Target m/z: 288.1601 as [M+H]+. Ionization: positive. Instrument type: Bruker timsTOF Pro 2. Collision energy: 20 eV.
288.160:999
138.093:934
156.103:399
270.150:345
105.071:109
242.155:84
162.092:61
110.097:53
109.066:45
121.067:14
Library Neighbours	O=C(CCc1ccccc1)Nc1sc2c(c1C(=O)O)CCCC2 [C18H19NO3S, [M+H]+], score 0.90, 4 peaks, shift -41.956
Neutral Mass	287.1521
Formula	C17H21NO3
Groups	carboxylic acid, amide, benzene ring, piperidine
Smiles	c1cccc(C)c1CC(=O)N1CCC2(CC1)CC2C(=O)O
